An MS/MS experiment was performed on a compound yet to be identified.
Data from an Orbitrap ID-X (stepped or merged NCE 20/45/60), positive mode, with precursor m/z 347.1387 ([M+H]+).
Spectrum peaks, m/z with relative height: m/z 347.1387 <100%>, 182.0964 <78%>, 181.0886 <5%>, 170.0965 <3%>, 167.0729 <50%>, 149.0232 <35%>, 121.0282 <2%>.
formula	C21H18N2O3
groups	amide, benzene ring, pyridine
smiles	Cc1cccc(-c2ncccc2CNC(=O)c2ccc3c(c2)OCO3)c1
name	N-{[2-(3-METHYLPHENYL)PYRIDIN-3-YL]METHYL}-2H-1,3-BENZODIOXOLE-5-CARBOXAMIDE
